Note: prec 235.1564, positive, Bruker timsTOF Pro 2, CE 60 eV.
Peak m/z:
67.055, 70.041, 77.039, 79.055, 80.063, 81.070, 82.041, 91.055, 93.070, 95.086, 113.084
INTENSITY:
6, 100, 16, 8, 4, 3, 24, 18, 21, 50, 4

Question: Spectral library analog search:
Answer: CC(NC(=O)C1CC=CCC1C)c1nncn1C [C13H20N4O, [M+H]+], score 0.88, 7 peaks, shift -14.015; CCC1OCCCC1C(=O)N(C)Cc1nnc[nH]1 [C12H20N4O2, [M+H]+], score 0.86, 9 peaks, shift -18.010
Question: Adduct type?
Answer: [M+H-H2O]+
Question: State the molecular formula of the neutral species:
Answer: C12H20N4O2
Question: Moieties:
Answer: amide; alcohol
Question: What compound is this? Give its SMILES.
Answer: [nH]1cnnc1CN(C)C(=O)CC1(O)CCCCC1
Question: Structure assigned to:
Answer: 2-(1-hydroxycyclohexyl)-N-methyl-N-[(4H-1,2,4-triazol-3-yl)methyl]acetamide
